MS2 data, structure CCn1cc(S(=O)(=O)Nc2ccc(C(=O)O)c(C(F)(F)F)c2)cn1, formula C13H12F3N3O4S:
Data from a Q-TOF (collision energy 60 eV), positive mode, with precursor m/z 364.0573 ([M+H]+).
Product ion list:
30-100% | 96.068,95.060,81.045
5-30% | 188.032,166.030,160.038,159.023,130.991,128.032,108.025,68.037,67.029
Collision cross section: 176.0
